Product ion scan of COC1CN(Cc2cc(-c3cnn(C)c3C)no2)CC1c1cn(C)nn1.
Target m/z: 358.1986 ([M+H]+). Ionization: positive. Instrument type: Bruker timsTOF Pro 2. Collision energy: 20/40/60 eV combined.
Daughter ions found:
mz,intensity
195.125,100
358.199,87
135.092,67
176.083,43
126.092,22
94.066,17
221.104,11
122.079,10
121.077,9
111.069,8
148.088,7
